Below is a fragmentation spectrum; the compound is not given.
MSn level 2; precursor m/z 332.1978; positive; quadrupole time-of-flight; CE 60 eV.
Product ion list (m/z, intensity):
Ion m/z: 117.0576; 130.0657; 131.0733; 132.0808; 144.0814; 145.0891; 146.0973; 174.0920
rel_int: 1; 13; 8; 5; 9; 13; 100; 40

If [M+H]+ is correct, the neutral compound is 332.1978 - 1.0073 = 331.1905 Da.
Mass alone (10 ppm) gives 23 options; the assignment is C18H25N3O3, error +2.8 ppm, RDBE 8.
Interpreting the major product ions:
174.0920 C11H12NO+, loss of C7H14N2O2
146.0973 C10H12N+, loss of C8H14N2O3
145.0891 C10H11N+, loss of C8H15N2O3
144.0814 C10H10N+, loss of C8H16N2O3
130.0657 C9H8N+, loss of C9H18N2O3
Fragmentation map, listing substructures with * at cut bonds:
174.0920 *Cc1ccc2c(c1)CCC(=O)N2C
It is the C18H25N3O3 compound drawn as CC(=O)NCC1CN(Cc2ccc3c(c2)CCC(=O)N3C)CCO1.
